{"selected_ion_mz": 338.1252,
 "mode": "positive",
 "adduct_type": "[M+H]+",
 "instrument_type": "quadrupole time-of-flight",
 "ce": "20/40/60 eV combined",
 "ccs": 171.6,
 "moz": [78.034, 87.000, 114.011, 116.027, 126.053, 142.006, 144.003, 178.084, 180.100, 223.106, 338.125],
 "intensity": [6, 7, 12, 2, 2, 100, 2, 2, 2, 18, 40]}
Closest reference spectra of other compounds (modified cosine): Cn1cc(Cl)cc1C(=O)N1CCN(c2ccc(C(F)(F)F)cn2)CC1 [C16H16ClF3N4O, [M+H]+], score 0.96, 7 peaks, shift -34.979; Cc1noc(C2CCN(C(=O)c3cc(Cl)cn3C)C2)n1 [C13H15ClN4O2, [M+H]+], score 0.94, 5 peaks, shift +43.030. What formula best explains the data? C14H19ClF3N3O. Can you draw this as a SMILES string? Cn1cc(Cl)cc1C(=O)NCC1CCCN(CC(F)(F)F)C1.
